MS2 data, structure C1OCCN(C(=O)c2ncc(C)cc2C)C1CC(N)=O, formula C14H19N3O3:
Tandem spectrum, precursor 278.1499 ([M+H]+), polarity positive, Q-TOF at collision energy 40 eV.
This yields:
above 30% of base peak: 106.066 [C7H8N+]
5-30%: 77.040 [C6H5+]	79.055	124.076	133.077 [C8H9N2+]	134.062 [C8H8NO+]	177.103 [C10H13N2O+]
below 5%: 219.114 [C12H15N2O2+]
